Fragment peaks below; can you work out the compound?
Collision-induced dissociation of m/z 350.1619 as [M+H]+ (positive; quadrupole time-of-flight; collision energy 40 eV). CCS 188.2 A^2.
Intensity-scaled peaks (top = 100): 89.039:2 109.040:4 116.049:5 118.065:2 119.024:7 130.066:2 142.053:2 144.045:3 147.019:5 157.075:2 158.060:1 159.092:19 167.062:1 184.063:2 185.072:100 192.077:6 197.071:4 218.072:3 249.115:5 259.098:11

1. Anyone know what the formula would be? C19H19N5O2
2. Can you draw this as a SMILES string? Cc1cc(C(=O)Nc2cccc(C(=O)N(C)C)n2)nn1-c1ccccc1
